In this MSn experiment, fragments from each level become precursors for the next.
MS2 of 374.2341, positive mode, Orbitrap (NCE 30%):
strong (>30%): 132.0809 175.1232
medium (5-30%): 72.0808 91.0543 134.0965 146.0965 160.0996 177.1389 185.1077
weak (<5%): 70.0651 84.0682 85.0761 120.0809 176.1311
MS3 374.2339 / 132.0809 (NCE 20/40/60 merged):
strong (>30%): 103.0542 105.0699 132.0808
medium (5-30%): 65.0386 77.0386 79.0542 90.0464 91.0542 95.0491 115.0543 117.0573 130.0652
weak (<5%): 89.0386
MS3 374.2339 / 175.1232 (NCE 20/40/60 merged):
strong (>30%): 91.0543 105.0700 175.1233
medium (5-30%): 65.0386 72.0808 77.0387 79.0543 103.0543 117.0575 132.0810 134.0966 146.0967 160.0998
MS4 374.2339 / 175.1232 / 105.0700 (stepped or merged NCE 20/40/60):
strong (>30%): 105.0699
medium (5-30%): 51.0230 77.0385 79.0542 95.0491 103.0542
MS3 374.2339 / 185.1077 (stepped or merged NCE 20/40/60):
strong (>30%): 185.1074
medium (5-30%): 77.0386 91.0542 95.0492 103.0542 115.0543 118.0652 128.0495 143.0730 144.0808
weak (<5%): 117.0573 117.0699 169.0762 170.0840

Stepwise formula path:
C23H28N5+, minus C14H18N4 gives C9H10N+
C23H28N5+, minus C12H13N3 gives C11H15N2+, minus C3H6N2 gives C8H9+
C23H28N5+, minus C11H15N3 gives C12H13N2+
Which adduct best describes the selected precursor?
[M+H]+
Identify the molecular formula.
C23H27N5
Structure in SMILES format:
c1cccc(CN2CCN(N=Cc3c(C)nn(-c4ccccc4)c3C)CC2)c1
Which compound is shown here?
SANT-1
